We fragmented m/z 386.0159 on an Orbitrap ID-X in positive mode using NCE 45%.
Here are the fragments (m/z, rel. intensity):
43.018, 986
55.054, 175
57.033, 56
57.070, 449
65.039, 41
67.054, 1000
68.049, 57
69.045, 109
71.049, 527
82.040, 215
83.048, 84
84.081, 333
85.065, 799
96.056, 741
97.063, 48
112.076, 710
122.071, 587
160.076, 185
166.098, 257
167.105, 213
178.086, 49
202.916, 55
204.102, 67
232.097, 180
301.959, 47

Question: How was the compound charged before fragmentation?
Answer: [M+H]+
Question: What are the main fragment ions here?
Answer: 122.071 C6H8N3+; 96.056 C4H6N3+; 85.065 C5H9O+; 67.054 C5H7+; 43.018 C2H3O+
Question: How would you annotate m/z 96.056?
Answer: C4H6N3+
Question: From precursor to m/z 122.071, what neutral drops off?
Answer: C8H9BrO3S
Question: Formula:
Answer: C14H16BrN3O3S
Question: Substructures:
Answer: aniline nitrogen; sulfonamide; benzene ring; pyrazole; aryl bromide
Question: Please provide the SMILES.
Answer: O=S(=O)(Nc1cnn(CC2CCCO2)c1)c1cccc(Br)c1
